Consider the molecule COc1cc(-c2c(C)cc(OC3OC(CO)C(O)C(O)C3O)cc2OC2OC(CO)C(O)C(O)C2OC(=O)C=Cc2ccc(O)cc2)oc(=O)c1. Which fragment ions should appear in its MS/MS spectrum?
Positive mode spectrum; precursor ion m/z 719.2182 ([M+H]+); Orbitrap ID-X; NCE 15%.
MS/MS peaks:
DOMINANT (>30%): 147.044,309.097,411.128. INTERMEDIATE (5-30%): 249.076,291.086.
